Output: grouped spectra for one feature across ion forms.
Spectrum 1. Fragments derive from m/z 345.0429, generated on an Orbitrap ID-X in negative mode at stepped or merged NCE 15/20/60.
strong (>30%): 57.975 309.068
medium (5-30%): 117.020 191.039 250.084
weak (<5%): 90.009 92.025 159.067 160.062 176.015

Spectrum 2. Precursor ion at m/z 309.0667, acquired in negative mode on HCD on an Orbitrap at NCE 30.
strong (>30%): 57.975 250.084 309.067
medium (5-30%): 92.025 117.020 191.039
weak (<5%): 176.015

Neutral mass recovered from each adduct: 310.0735 from 345.0429 as [M+Cl]-, 310.0740 from 309.0667 as [M-H]-.
Formula: C13H10N8S
Fragments: from the [M+Cl]- precursor, 309.068 C13H9N8S-; 117.020 C5HN4-; 90.009 C4N3-
Smiles: n1nc(Sc2ncc(C#N)c(N)n2)n(C)c1-c1ccncc1
